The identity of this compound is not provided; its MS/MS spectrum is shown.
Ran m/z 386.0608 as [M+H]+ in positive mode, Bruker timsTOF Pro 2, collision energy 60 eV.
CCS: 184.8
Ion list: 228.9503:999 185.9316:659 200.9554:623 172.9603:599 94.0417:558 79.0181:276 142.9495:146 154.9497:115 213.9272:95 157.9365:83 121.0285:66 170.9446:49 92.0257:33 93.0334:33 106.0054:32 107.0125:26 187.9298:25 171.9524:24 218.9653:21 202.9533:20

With [M+H]+ as the ion type, we get M = 386.0608 - 1.0073 = 385.0535.
The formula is C16H20BrNO5 (+2.7 ppm, RDBE 7).
Assigned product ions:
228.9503 C8H6BrO3+, loss of C8H15NO2
200.9554 C7H6BrO2+, loss of C9H15NO3
172.9603 C6H6BrO+, loss of C10H15NO4
170.9446 C6H4BrO+, loss of C10H17NO4
154.9497 C6H4Br+, loss of C10H17NO5
106.0054 C6H2O2+, loss of C10H19BrNO3
79.0181 C5H3O+, loss of C11H18BrNO4
Which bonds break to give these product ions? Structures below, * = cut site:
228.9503 *Oc1c(Br)cc(C(*)=O)cc1OC
200.9554 *Oc1c(Br)cc(*)cc1OC
Hence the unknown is CCCOc1c(Br)cc(C(=O)N2CCCC2C(=O)O)cc1OC, corresponding to C16H20BrNO5.
